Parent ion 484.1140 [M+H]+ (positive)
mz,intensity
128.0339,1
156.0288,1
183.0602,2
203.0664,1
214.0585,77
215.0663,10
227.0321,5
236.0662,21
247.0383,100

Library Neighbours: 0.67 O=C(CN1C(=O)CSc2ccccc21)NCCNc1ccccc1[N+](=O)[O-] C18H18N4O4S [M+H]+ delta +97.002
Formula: C24H19F2N3O4S
Fragments: 247.0383 C14H9F2S+; 227.0321 C14H8FS+
Smiles: c12c(O)c(=O)ccn1N(C1c3ccccc3SCc3c1ccc(F)c3F)C1COCCN1C2=O
Name: Baloxavir
Instrument: Orbitrap ID-X
Collision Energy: NCE 20/30/60 merged
